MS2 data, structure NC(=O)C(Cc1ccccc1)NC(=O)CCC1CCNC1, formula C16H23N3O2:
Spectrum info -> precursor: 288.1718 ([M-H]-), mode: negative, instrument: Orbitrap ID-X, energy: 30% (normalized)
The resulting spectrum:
[mz 41.9980 abund 35 CNO- | mz 141.1027 abund 100 C7H13N2O- | mz 146.0604 abund 90 | mz 246.1605 abund 6 C14H20N3O-]
